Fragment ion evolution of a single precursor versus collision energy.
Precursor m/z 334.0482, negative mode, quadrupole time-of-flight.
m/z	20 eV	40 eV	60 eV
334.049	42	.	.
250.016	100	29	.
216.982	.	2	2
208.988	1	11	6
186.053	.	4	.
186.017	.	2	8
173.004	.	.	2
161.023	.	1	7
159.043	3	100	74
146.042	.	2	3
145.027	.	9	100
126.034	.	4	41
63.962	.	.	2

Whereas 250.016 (C9H7F3NO2S-) is the most intense fragment under gentle conditions, 145.027 (C7H4F3-) prevails under harsh ones.
adduct	[M-H]-
formula	C12H12F3N3O3S
smiles	Cc1noc(C(C)NS(=O)(=O)c2cccc(C(F)(F)F)c2)n1
